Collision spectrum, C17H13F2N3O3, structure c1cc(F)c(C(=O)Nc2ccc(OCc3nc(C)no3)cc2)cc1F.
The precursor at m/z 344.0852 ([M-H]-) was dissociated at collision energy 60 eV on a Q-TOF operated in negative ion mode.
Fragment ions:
78.035 Th, 21; 93.015 Th, 14; 106.029 Th, 29; 113.021 Th, 8; 134.025 Th, 100
